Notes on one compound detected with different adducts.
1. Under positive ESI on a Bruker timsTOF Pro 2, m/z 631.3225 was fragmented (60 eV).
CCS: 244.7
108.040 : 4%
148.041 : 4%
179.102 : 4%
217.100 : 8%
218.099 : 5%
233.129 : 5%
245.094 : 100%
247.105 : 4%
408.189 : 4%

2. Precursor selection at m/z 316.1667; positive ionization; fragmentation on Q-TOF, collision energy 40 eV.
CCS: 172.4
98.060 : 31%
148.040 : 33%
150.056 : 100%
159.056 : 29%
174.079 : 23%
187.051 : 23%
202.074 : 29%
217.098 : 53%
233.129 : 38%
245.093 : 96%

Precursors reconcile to 315.1576 from 631.3225 as [2M+H]+; 315.1594 from 316.1667 as [M+H]+.
{"formula": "C17H21N3O3", "fragments": "from the [M+H]+ precursor, 245.093 C13H13N2O3+; 233.129 C13H17N2O2+; 217.098 C12H13N2O2+; 150.056 C8H8NO2+; 148.040 C8H6NO2+", "smiles": "COc1ccc(C(=O)N2CCCC2)cc1NCc1cc(C)on1"}
